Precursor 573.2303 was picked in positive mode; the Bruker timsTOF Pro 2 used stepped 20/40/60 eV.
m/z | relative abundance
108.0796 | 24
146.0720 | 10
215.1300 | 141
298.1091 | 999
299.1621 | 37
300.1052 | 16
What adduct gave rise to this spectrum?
[2M+Na]+
Which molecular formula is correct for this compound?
C12H21NO4S
rdbe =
3
Structure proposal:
O=C(CS(=O)(=O)C1CCOCC1)N1CCCCC1
